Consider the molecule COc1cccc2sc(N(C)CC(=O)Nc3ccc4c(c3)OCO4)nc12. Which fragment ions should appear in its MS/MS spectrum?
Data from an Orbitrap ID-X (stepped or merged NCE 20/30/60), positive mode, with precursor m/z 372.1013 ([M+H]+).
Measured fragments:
<masses>235.054 207.059 166.032 151.009 192.035 372.101 191.027 165.024</masses>
<heights>100 96 29 16 11 7 5 3</heights>
<ann>"C11H11N2O2S+" "C10H11N2OS+" "C8H8NOS+" "C7H5NOS+" "C9H8N2OS+" "C18H18N3O4S+" "C9H7N2OS+" "C8H7NOS+"</ann>
